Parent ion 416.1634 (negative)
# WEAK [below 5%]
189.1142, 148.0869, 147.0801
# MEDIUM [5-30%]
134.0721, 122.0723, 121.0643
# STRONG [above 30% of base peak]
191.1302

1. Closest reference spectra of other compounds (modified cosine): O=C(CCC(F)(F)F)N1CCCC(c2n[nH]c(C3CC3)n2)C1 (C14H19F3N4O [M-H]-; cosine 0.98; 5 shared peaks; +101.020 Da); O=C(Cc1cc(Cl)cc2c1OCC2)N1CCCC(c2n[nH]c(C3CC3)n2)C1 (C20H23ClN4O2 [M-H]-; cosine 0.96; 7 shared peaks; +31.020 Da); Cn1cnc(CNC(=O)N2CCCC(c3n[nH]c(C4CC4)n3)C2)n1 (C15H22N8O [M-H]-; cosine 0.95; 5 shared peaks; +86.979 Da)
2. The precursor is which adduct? [M-H]-
3. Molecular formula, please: C21H25ClFN5O
4. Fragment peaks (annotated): 191.1302 C10H15N4-, 189.1142 C10H13N4-, 134.0721 C7H8N3-, 122.0723 C6H8N3-
5. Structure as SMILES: O=C(NCC1(c2ccc(F)cc2Cl)CC1)N1CCCC(c2n[nH]c(C3CC3)n2)C1
6. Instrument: Bruker timsTOF Pro 2
7. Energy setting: 60 eV
8. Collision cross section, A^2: 193.2
